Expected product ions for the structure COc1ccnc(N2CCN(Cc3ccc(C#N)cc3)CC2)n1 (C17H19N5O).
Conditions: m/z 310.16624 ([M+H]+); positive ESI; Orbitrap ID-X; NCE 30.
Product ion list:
126.06606;6 152.08160;100 178.09749;5 180.11320;2 185.10725;2 310.16595;15
